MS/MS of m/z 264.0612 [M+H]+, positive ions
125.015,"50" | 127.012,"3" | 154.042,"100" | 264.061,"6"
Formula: C14H14ClNS
Precursor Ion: C14H15ClNS+
Fragments: 154.042 C8H9ClN+, 125.015 C7H6Cl+
Class: Organoheterocyclic compounds / Thienopyridines
Name: ticlopidine
Smiles: c1cccc(Cl)c1CN1CCc2sccc2C1
Instrument: Orbitrap ID-X
Collision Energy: NCE 30%
